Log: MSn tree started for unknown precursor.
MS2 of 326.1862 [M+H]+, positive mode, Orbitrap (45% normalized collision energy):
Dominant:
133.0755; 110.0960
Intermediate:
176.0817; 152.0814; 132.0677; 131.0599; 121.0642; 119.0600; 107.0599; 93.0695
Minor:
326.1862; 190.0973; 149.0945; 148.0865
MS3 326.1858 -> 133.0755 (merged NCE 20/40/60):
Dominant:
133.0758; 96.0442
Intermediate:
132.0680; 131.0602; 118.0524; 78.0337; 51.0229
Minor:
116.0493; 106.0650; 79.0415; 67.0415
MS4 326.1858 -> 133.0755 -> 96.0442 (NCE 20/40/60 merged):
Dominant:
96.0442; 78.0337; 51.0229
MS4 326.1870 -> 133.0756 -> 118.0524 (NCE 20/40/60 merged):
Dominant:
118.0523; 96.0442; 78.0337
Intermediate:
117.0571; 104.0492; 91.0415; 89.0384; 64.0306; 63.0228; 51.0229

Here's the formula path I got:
C19H24N3O2+ -(C11H15NO2)-> C8H9N2+ -(CH3)-> C7H6N2+
{"formula": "C19H23N3O2", "smiles": "CC(C)c1ccc(OCC(=O)NC2CN(c3ccccn3)C2)cc1"}
